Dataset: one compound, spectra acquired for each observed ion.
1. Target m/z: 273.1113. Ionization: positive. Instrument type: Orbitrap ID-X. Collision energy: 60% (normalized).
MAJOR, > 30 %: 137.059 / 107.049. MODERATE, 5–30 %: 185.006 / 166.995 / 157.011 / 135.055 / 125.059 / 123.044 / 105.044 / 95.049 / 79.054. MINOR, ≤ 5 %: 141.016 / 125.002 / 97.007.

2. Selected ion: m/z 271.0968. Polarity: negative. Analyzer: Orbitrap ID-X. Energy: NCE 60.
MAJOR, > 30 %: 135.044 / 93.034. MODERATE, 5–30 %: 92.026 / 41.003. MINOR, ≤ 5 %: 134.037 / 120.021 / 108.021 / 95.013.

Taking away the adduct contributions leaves 272.1040 from 273.1113 as [M+H]+; 272.1041 from 271.0968 as [M-H]-.
State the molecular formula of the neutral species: C16H16O4. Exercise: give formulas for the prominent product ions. from the [M+H]+ precursor, 137.059 C8H9O2+, 125.059 C7H9O2+, 107.049 C7H7O+, 95.049 C6H7O+, 79.054 C6H7+. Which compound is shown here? Loureirin C. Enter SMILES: COc1cc(O)ccc1CCC(=O)c1ccc(O)cc1.
